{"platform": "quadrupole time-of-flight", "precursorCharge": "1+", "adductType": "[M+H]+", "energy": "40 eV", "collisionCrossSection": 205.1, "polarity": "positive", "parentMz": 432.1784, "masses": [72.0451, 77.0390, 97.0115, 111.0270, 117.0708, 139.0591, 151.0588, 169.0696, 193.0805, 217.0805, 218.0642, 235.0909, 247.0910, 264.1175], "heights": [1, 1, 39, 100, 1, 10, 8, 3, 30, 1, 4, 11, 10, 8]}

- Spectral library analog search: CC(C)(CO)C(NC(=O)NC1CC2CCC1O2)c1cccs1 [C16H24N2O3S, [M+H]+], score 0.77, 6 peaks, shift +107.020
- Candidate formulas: C15H26F4N5O3P (+0.4 ppm), C22H29N3O2S2 (+2.3 ppm), C17H21F4N7O2 (+4.3 ppm), C12H31ClN9O2PS (-8.4 ppm); 152 CHNOPSFCl formulas within 10 ppm
- Molecular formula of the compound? C22H29N3O2S2
- Anyone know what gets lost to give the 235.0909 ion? C10H15NOS
- Molecular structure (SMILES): C1CCCc2c(sc(NC(=O)CCNC(c3cccs3)C(C)(C)CO)c2C#N)C1
